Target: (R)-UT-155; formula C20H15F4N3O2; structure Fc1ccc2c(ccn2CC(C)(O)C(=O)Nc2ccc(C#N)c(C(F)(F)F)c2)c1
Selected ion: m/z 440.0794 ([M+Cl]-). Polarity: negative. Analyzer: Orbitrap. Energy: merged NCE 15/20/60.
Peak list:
185.0328 999
404.1007 832
